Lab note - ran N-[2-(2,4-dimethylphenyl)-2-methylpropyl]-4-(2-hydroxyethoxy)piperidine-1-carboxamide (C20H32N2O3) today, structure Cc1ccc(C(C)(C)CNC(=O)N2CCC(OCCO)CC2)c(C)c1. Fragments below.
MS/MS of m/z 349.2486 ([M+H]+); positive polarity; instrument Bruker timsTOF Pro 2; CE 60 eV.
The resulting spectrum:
119.086 -- 999
84.081 -- 793 C5H10N+
91.055 -- 201 C7H7+
105.070 -- 162 C8H9+
133.066 -- 68
117.071 -- 57
128.071 -- 55 C6H10NO2+
133.102 -- 50 C10H13+
